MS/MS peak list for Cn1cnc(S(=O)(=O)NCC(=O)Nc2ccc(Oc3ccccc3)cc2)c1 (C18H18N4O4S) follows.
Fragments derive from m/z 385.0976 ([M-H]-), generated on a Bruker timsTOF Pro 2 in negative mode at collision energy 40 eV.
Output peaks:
64.972 (2) = HO2S-
77.966 (5) = NO2S-
81.047 (21) = C4H5N2-
91.982 (3) = CH2NO2S-
107.038 (43)
145.008 (37) = C4H5N2O2S-
160.019 (100)
184.077 (69) = C12H10NO-
239.083 (10) = C14H11N2O2-
385.099 (17) = C18H17N4O4S-
Collision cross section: 199.9
